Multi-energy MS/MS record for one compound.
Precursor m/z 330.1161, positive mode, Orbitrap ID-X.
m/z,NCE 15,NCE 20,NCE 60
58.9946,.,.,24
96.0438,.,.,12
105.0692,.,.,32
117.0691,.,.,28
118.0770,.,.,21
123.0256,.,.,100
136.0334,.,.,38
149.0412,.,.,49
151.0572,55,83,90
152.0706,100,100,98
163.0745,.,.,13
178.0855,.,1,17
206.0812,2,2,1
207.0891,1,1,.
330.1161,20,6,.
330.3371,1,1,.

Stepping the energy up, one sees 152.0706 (C8H10NO2+) lose its lead to 123.0256 (C7H7S+).
Adduct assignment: [M+H]+
What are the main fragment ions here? 178.0855 C10H12NO2+; 152.0706 C8H10NO2+; 151.0572 C9H11S+; 149.0412 C9H9S+; 136.0334 C8H8S+; 123.0256 C7H7S+; 96.0438 C5H6NO+; 58.9946 C2H3S+
What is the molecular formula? C18H19NO3S
Enter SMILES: Cc1ccc(SC(C)C(=O)Nc2ccc3c(c2)OCCO3)cc1
Which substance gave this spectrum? N-(2,3-dihydro-1,4-benzodioxin-6-yl)-2-[(4-methylphenyl)sulfanyl]propanamide
